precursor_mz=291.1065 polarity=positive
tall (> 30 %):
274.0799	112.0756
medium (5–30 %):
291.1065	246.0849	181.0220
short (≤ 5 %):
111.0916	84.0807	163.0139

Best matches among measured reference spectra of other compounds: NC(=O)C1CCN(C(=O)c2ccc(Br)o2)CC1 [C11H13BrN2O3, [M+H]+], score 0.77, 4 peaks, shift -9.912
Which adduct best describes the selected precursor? [M+H]+
Which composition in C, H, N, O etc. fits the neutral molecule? C11H13F3N4O2
What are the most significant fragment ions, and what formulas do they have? 274.0799 C11H11F3N3O2+; 246.0849 C10H11F3N3O+; 112.0756 C6H10NO+
Molecular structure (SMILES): NC(=O)C1CCCN(C(=O)c2cc(C(F)(F)F)[nH]n2)C1
Instrument: Orbitrap ID-X
Energy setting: 20% (normalized)
